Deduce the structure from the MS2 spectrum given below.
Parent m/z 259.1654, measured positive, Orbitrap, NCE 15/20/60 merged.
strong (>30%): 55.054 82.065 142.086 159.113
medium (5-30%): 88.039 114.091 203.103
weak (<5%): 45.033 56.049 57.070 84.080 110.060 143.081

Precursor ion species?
[M+H]+
Proposed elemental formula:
C12H22N2O4
Identify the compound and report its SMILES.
C1(N)CCN(C(=O)OC(C)(C)C)C(C(=O)OC)C1
